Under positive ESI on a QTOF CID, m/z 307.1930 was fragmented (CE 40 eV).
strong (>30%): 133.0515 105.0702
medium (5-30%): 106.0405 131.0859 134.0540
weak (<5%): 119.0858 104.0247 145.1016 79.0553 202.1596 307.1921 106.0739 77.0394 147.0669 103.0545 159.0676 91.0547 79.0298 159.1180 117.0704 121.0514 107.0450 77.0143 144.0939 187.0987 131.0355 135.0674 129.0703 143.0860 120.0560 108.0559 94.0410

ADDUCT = [M+H]+
FORMULA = C19H22N4
NAME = 5-{4-[2-(4-methylphenyl)ethyl]piperidin-1-yl}pyrazine-2-carbonitrile
SMILES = Cc1ccc(CCC2CCN(c3cnc(C#N)cn3)CC2)cc1
